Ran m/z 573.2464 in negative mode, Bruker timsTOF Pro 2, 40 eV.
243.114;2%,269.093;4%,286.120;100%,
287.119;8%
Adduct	[2M-H]-
Neutral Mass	287.1270
Formula	C15H17N3O3
Fragments	286.120 C15H16N3O3-, 269.093 C15H13N2O3-
Smiles	CC1CCN(C(=O)c2ccc(C#N)c(O)c2)C(C(N)=O)C1
